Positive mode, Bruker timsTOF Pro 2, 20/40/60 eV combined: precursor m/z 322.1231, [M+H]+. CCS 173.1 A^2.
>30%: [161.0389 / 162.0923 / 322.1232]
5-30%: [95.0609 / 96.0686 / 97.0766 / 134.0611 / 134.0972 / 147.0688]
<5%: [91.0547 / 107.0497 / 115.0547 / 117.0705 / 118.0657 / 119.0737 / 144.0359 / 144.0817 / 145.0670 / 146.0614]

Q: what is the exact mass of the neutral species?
321.1147
m/z 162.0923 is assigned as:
C10H12NO+
Write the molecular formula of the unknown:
C15H19N3O3S
Functional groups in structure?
aniline nitrogen, sulfonamide, benzene ring, pyrazole
Give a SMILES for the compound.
N1(S(=O)(=O)c2c(C)n[nH]c2C)CC(C)Oc2cc(C)ccc21
